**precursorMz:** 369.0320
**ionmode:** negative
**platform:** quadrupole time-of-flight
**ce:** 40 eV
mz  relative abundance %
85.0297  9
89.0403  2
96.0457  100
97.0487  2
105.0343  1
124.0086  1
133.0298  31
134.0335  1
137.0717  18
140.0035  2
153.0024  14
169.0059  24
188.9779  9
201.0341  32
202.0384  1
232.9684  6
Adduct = [M-H]-
Formula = C15H15ClN2O5S
Smiles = Cc1noc(C2CC2)c1NS(=O)(=O)c1cc(Cl)cc(C(=O)O)c1C
